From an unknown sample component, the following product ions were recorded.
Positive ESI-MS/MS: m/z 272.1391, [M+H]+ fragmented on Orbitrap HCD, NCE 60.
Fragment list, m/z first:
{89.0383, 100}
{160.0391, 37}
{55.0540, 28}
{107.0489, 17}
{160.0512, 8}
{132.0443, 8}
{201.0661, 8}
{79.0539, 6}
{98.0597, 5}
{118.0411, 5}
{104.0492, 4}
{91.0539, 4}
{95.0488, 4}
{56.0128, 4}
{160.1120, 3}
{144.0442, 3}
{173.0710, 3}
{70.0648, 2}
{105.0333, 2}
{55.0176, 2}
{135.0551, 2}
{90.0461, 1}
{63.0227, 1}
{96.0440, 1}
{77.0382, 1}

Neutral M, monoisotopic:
271.1321
Formula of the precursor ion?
C15H18N3O2+
Formula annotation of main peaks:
107.0489 C7H7O+; 89.0383 C7H5+; 55.0540 C4H7+
Which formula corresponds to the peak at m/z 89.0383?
C7H5+
Interpret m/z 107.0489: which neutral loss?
C8H11N3O
Which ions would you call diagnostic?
91.0539 = benzyl/tropylium
Neutral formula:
C15H17N3O2
Calc. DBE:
9
Detected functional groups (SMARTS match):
amide, benzene ring, pyrrolidine
Predicted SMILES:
n1nc(Cc2ccc(C(=O)N3CCCC3)cc2)oc1C
